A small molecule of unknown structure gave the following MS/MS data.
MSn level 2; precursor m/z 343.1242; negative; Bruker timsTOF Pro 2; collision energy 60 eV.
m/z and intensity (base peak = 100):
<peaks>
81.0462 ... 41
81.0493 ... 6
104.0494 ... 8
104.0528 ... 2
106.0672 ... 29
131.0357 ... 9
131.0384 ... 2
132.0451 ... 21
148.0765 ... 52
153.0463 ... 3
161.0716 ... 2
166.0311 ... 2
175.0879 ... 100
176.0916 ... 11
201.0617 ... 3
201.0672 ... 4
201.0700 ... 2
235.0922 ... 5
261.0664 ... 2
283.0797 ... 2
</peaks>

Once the [M-H]- adduct is accounted for, M = 343.1242 + 1.0073 = 344.1315 Da.
Accurate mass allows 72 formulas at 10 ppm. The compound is C17H20N4O2S (+2.3 ppm, 10 rings plus double bonds).
Peak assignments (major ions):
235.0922 C12H15N2OS-, loss of C5H4N2O
175.0879 C10H11N2O-, loss of C7H8N2OS
148.0765 C9H10NO-, loss of C8H9N3OS
132.0451 C8H6NO-, loss of C9H13N3OS
106.0672 C7H8N-, loss of C10H11N3O2S
104.0494 C7H6N-, loss of C10H13N3O2S
81.0462 C4H5N2-, loss of C13H14N2O2S
Observed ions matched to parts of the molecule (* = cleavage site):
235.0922 *Nc1cc(C(=O)N2CCSCC2)ccc1C
106.0672 *Nc1cc(*)ccc1C
104.0494 *Nc1cc(*)ccc1C
81.0462 *c1cnn(C)c1
Taken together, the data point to Cc1ccc(C(=O)N2CCSCC2)cc1NC(=O)c1cnn(C)c1 (C17H20N4O2S).
